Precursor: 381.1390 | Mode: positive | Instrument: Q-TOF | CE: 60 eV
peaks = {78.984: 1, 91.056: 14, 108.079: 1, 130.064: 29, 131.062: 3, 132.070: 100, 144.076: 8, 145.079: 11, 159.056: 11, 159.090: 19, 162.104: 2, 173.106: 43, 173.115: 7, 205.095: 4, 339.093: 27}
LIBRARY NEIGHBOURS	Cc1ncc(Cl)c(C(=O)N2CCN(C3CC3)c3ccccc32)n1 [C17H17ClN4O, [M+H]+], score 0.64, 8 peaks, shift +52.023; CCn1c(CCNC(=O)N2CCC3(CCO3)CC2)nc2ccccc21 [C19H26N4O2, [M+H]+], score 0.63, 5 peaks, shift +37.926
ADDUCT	[M+H]+
FORMULA	C20H20N4O2S
FRAGMENTS	173.106 C11H13N2+; 159.090 C10H11N2+; 130.064 C9H8N+
SMILES	C1(N2CCN(S(=O)(=O)c3cnn(-c4ccccc4)c3)c3ccccc32)CC1
NAME	1-cyclopropyl-4-[(1-phenyl-1H-pyrazol-4-yl)sulfonyl]-1,2,3,4-tetrahydroquinoxaline
